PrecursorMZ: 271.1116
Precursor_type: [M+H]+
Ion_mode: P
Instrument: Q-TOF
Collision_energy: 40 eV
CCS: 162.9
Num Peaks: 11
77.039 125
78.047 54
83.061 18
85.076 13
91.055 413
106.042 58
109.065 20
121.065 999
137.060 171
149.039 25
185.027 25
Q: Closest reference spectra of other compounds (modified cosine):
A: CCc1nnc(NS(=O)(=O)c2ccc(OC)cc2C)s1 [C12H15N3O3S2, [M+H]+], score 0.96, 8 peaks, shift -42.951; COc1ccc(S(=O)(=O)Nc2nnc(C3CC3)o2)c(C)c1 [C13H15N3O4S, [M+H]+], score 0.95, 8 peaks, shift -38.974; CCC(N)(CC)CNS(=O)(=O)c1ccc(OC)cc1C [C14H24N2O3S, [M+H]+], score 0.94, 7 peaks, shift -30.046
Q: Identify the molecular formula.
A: C12H18N2O3S
Q: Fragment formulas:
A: 121.065 C8H9O+; 91.055 C7H7+; 77.039 C6H5+
Q: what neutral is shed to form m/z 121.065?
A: C4H10N2O2S
Q: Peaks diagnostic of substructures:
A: 77.039 = phenyl
Q: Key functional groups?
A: methoxy, primary amine, sulfonamide, benzene ring, pyrrolidine
Q: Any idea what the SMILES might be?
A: COc1ccc(S(=O)(=O)N2CCC(N)C2)c(C)c1
Q: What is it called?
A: 1-(4-methoxy-2-methylbenzenesulfonyl)pyrrolidin-3-amine
